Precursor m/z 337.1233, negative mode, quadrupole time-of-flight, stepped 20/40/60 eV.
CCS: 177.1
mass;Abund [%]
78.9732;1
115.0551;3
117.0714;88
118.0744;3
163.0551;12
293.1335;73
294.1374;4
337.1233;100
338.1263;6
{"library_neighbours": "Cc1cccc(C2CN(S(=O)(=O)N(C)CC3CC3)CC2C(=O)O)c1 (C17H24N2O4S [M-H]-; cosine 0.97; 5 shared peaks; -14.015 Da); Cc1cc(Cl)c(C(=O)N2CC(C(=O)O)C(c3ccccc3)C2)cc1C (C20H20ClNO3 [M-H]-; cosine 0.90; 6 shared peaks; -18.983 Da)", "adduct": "[M-H]-", "formula": "C16H22N2O4S", "smiles": "CC1CCN(S(=O)(=O)N2CC(C(=O)O)C(c3ccccc3)C2)C1"}
